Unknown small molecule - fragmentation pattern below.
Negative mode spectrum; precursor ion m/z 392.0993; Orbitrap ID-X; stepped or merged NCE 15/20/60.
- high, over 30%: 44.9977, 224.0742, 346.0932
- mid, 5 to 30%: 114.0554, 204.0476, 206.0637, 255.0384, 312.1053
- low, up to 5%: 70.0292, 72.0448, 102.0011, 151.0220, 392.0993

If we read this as [M+HCOO]-, the neutral should be 392.0993 - 44.9982 = 347.1011 Da.
41 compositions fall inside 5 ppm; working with C18H21NO2S2 (-0.8 ppm; RDBE 9).
Identify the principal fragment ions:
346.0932 C18H20NO2S2-, loss of formic acid from the adduct (CH2O2)
255.0384 C11H13NO2S2-, loss of C8H9O2
224.0742 C11H14NO2S-, loss of C8H8O2S
204.0476 C11H10NOS-, loss of C8H12O3S
114.0554 C5H8NO2-, loss of C14H14O2S2
With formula C18H21NO2S2, the structure that explains the spectrum is c1ccccc1CSCC(=O)NCC1(O)CCCc2sccc21.
